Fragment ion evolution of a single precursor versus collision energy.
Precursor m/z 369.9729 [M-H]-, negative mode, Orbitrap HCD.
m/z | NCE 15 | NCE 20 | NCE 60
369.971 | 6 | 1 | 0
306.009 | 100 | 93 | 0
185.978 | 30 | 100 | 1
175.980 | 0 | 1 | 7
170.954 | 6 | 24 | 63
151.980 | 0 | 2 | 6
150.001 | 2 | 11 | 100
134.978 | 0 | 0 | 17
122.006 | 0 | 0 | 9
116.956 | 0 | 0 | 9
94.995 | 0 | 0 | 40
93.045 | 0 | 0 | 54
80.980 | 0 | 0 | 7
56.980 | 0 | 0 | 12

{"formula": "C13H10ClN3O4S2", "smiles": "c1cccnc1NC(=O)C1=C(O)c2sc(Cl)cc2S(=O)(=O)N1C", "name": "Lornoxicam"}
